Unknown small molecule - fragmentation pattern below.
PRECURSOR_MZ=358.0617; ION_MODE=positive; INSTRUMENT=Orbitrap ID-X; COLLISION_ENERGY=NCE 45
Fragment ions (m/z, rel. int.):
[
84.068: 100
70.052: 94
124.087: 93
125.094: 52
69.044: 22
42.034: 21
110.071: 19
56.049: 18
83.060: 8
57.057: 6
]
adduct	[M+H]+
formula	C14H16ClN3O4S
smiles	CCc1nn(C)cc1NS(=O)(=O)c1cc2c(cc1Cl)OCCO2
name	7-chloro-N-(3-ethyl-1-methyl-1H-pyrazol-4-yl)-2,3-dihydro-1,4-benzodioxine-6-sulfonamide
